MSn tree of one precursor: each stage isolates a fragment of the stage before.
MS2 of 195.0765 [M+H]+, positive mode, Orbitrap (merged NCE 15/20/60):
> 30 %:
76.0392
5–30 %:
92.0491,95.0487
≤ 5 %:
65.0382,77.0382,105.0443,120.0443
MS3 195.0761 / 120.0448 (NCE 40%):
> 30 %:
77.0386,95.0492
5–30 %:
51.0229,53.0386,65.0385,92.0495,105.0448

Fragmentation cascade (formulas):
C9H11N2O3+, minus C2H5NO2 gives C7H6NO+
FORMULA: C9H10N2O3
SMILES: O=C(O)CNC(=O)Nc1ccccc1
NAME: [(anilinocarbonyl)amino]acetic acid
